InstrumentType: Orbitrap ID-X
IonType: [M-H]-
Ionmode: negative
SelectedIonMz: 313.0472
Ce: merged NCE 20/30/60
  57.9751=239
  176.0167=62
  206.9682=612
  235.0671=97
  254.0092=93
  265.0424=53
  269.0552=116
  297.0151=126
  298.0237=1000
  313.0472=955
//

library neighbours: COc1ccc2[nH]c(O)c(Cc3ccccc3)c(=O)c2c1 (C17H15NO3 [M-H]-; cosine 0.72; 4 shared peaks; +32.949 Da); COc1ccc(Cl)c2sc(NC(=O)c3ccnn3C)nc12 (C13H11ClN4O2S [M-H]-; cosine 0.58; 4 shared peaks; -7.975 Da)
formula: C16H14N2OS2
precursor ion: C16H13N2OS2-
fragments: 298.0237 C15H10N2OS2-, 297.0151 C15H9N2OS2-, 265.0424 C15H9N2OS-, 206.9682 C8H3N2OS2-
smiles: CSc1nc2ccc(NC(=O)c3ccccc3C)cc2s1
